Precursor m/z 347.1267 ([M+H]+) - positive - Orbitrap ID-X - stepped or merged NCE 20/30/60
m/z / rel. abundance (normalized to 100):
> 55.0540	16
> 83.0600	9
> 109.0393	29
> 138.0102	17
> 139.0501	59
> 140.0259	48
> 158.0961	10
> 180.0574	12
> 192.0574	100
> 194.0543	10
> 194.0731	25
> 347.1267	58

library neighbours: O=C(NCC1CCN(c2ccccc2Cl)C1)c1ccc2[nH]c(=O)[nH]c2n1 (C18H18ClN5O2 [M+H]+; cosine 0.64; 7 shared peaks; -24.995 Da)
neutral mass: 346.1197
formula: C17H19ClN4O2
precursor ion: C17H20ClN4O2+
smiles: COc1nccc(C(=O)NCC2CCN(c3ccc(Cl)cc3)C2)n1
